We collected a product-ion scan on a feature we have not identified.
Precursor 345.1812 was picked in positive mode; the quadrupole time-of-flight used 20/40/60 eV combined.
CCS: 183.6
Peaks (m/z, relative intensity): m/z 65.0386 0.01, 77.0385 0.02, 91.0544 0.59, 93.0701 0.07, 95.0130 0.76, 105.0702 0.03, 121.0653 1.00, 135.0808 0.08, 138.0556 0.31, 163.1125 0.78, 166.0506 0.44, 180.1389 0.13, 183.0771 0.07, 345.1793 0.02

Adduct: [M+H]+
Precursor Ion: C19H25N2O4+
Fragments: 166.0506 C8H8NO3+, 163.1125 C11H15O+, 121.0653 C8H9O+, 95.0130 C5H3O2+, 91.0544 C7H7+
Formula: C19H24N2O4
Smiles: COc1ccccc1CC(C)(C)NC(=O)C(C)NC(=O)c1ccoc1
Name: 2-[(furan-3-yl)formamido]-N-[1-(2-methoxyphenyl)-2-methylpropan-2-yl]propanamide
